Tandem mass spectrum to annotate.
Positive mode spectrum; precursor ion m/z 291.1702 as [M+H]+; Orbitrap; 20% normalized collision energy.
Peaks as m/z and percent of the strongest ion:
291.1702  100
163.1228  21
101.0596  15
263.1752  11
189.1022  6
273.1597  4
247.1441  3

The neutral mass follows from [M+H]+ as 291.1702 - 1.0073 = 290.1629 Da.
Got 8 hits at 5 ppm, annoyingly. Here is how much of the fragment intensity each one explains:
C14H24F2N2S +0.3 ppm, 35%
C16H22N2O3 -0.4 ppm, 100%
C10H23N6O2P +3.1 ppm, 75%
C13H23FN2O4 -4.3 ppm, 25%
C9H19FN8O2 +4.9 ppm, 75%
The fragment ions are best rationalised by C16H22N2O3 (delta -0.4 ppm, RDBE 7).
Given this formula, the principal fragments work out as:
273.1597 C16H21N2O2+, loss of water (H2O)
263.1752 C15H23N2O2+, loss of carbon monoxide (CO)
247.1441 C14H19N2O2+, loss of C2H4O
189.1022 C11H13N2O+, loss of C5H10O2
163.1228 C10H15N2+, loss of C6H8O3
101.0596 C5H9O2+, loss of C11H14N2O
We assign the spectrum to rac-2-{1-[(2R,3R)-3-methyl-1,4-dioxane-2-carbonyl]piperidin-4-yl}pyridine, formula C16H22N2O3, SMILES CC1OCCOC1C(=O)N1CCC(c2ccccn2)CC1.
